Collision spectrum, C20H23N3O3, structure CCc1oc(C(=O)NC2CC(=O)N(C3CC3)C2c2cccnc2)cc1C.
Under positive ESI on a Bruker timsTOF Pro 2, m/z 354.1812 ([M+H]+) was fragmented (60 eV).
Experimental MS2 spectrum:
    pk 79.055 0.061
    pk 81.071 0.084
    pk 89.039 0.048
    pk 91.055 0.619
    pk 92.050 0.104
    pk 116.051 0.165
    pk 117.058 1.000
    pk 118.066 0.770
    pk 120.045 0.048
    pk 130.066 0.151
    pk 137.060 0.733
    pk 144.069 0.417
    pk 144.082 0.054
    pk 145.077 0.630
    pk 156.082 0.069
    pk 157.077 0.185
    pk 158.085 0.187
    pk 160.064 0.060
    pk 173.108 0.226
CCS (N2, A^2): 196.9
